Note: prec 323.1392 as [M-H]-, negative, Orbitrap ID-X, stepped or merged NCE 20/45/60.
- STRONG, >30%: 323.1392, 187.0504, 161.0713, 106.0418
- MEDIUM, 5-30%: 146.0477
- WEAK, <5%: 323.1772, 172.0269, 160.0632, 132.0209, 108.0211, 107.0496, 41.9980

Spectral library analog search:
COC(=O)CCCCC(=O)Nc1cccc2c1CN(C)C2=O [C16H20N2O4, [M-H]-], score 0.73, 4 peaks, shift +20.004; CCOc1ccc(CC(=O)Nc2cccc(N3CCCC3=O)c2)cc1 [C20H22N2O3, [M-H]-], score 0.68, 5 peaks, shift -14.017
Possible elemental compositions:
C14H21ClN6O (-0.2 ppm), C9H18F2N8O3 (-1.6 ppm), C19H20N2O3 (-2.8 ppm); 22 CHNOPSFCl formulas within 5 ppm
Suggest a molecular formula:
C19H20N2O3
Notable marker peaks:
41.9980 = cyanate
Does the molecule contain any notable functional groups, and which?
amide; lactam; benzene ring
SMILES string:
CCOc1ccc(CC(=O)Nc2ccc3c(c2)CC(=O)N3C)cc1
